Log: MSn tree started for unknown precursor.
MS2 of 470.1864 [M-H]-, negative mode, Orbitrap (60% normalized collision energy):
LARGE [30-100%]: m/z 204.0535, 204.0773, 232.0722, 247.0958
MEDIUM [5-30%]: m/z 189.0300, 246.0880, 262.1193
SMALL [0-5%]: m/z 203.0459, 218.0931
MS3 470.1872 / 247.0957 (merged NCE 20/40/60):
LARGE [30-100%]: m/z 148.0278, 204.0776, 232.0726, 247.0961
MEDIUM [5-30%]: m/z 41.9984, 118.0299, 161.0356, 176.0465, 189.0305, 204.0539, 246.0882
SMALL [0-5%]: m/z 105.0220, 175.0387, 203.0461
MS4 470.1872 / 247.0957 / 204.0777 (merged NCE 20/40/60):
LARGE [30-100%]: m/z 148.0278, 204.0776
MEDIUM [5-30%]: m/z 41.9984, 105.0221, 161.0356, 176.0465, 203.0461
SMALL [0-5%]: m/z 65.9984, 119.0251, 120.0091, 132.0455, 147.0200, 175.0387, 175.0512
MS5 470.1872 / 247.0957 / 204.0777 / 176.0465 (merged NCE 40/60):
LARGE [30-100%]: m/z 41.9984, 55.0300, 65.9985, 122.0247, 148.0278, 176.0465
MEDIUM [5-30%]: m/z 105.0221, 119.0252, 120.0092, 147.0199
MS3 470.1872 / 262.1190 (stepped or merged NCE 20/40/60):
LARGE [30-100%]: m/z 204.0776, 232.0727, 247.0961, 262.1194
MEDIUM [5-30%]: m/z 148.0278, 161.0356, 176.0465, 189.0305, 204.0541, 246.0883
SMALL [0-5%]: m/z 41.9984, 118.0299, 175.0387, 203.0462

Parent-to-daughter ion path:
C23H28N5O4S-, minus C11H15N2OS gives C12H13N3O3-, minus C2H3O gives C10H10N3O2-, minus C2H4 gives C8H6N3O2-
C23H28N5O4S-, minus C10H12N2OS gives C13H16N3O3-
What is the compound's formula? C23H29N5O4S. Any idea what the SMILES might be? CCN(Cc1nc2cc(OC)c(OC)cc2c(=O)[nH]1)C(=O)NCCN1CCc2sccc2C1.
